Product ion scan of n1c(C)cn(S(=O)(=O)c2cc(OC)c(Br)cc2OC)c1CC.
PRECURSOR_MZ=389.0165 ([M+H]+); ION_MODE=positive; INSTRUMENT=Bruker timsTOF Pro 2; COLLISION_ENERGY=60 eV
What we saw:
- 5-30%: 202.9710 [C7H8BrO2+], 184.9237, 169.9370 [C6H3BrO+], 156.9286, 124.0523, 121.0291, 109.0289, 95.0607 [C5H7N2+], 93.0339, 79.0540, 77.0390 [C6H5+], 76.0305, 75.0230
- >30%: 154.9496 [C6H4Br+], 109.0766 [C6H9N2+], 108.0573 [C7H8O+], 78.0465
Collision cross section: 177.5
